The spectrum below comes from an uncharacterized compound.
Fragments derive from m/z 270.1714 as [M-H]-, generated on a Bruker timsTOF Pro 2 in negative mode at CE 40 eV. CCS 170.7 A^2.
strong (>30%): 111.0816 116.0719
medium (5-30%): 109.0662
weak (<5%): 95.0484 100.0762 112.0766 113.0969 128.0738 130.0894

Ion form [M-H]-; neutral M computed as 270.1714 + 1.0073 = 271.1787.
10 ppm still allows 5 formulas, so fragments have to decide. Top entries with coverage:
C14H25NO4 +1.2 ppm, 97%
C15H21N5 -3.8 ppm, 6%
C15H26FNS +6.2 ppm, 0%
C7H22FN7O3 +6.9 ppm, 66%
C12H22FN5O -8.0 ppm, 37%
best_formula=C14H25NO4 ppm_error=+1.2 rdbe=3
Major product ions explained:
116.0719 C5H10NO2-, loss of C9H14O2
113.0969 C7H13O-, loss of C7H11NO3
111.0816 C7H11O-, loss of C7H13NO3
109.0662 C7H9O-, loss of C7H15NO3
Note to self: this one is O(CC(=O)NC(C(=O)O)C(C)C)C1CCCC(C)C1, C14H25NO4.
